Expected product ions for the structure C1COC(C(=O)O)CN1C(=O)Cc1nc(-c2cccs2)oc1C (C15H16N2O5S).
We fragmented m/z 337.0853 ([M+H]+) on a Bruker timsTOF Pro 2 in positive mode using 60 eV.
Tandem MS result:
+++, 30-100%: [110.0068]
++, 5-30%: [110.9908 / 178.0327 [C9H8NOS+] / 86.0610 [C4H8NO+]]
+, 0-5%: [110.0722 / 136.0875 / 130.0506 [C5H8NO3+]]
